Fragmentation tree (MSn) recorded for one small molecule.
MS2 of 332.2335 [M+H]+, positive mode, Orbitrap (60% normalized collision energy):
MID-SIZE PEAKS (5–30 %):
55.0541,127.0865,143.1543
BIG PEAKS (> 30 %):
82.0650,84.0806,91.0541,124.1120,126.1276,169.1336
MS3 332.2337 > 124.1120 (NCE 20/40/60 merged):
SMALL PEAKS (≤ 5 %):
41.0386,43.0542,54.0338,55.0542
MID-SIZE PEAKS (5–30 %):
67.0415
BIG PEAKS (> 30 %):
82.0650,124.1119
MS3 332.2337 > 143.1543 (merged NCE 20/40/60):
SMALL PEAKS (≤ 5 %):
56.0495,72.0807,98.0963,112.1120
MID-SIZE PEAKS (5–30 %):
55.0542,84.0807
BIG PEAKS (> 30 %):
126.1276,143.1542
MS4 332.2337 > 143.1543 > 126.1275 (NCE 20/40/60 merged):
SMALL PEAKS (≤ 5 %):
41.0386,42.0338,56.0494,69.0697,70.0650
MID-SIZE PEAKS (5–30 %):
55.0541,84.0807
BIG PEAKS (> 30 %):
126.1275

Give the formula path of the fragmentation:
C19H30N3O2+ -(C11H16N2O2)-> C8H14N+
C19H30N3O2+ -(C11H11NO2)-> C8H19N2+ -(H3N)-> C8H16N+
{"formula": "C19H29N3O2", "smiles": "CCCN1CCC(CNC(=O)NC(C)C2COc3ccccc32)C1"}
